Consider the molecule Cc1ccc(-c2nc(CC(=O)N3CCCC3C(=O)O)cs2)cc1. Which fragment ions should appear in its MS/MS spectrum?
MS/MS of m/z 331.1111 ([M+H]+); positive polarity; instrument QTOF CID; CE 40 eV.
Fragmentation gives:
mz: 70.066, rel: 0.05, id: C4H8N+
mz: 70.996, rel: 0.02
mz: 116.071, rel: 0.05, id: C5H10NO2+
mz: 118.066, rel: 0.13
mz: 161.043, rel: 0.02
mz: 188.054, rel: 1.00, id: C11H10NS+
mz: 216.049, rel: 0.15, id: C12H10NOS+
mz: 234.058, rel: 0.02
Collision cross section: 177.3
